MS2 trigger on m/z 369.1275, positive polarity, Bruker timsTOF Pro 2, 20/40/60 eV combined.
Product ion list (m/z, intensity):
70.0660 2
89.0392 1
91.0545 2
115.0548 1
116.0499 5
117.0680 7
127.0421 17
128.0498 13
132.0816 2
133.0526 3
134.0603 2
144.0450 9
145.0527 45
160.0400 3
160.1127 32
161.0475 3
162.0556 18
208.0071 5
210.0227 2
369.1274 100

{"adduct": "[M+H]+", "formula": "C20H20N2O3S", "smiles": "O=c1ccc2cc(S(=O)(=O)N3CCCC3Cc3ccccc3)ccc2[nH]1", "name": "6-[(2-benzylpyrrolidin-1-yl)sulfonyl]-1,2-dihydroquinolin-2-one"}
